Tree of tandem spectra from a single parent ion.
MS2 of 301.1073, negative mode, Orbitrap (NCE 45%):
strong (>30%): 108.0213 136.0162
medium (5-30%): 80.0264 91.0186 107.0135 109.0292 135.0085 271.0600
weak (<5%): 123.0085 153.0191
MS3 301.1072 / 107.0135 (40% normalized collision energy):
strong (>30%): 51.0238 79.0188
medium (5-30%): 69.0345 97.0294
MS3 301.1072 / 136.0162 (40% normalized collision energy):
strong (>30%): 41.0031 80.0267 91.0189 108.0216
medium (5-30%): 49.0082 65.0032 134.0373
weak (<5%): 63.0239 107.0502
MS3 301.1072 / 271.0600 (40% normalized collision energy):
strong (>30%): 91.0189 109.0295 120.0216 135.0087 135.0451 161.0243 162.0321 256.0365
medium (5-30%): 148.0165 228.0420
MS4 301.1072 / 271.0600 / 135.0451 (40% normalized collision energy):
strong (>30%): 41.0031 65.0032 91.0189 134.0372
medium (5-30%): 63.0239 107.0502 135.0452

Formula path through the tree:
C17H17O5-, minus C11H14O3 gives C6H3O2-
C17H17O5-, minus C10H13O2 gives C7H4O3-
C17H17O5-, minus C2H6 gives C15H11O5-, minus C7H4O3 gives C8H7O2-
- Ionization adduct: [M-H]-
- Formula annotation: C17H18O5
- Which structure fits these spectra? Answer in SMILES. COc1cc(OC)cc(C(C)C(=O)c2ccc(O)cc2O)c1
